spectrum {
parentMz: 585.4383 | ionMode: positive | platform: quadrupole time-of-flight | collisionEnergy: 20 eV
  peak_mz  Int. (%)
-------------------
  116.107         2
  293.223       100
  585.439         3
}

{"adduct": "[2M+H]+", "formula": "C17H28N2O2", "fragments": "293.223 C17H29N2O2+", "groups": "urea", "smiles": "O=C(NCC1CCOCC1)NC1CC2CC1C1CCCC21"}
